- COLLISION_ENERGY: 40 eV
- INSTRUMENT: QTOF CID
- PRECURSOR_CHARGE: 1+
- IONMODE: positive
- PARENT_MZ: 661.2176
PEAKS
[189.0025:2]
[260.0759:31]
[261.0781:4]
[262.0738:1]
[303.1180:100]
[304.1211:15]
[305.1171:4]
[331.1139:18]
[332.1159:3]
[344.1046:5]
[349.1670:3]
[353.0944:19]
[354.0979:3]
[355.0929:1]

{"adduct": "[2M+H]+", "neutral_mass": "330.1050", "formula": "C14H19FN2O4S"}
